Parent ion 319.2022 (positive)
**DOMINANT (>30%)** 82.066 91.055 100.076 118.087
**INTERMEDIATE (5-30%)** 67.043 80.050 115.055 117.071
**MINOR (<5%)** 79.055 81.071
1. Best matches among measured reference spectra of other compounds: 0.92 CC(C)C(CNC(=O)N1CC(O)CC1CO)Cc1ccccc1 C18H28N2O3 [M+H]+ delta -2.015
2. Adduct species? [M+H]+
3. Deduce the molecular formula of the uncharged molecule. C18H26N2O3
4. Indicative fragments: 91.055 = benzyl/tropylium
5. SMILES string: O=C(NC1CCCC(c2ccccc2)C1)N1CC(O)CC1CO
6. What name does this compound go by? (2S,4S)-4-hydroxy-2-(hydroxymethyl)-N-(3-phenylcyclohexyl)pyrrolidine-1-carboxamide
7. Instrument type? Bruker timsTOF Pro 2
8. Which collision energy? 60 eV
9. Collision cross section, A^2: 183.6
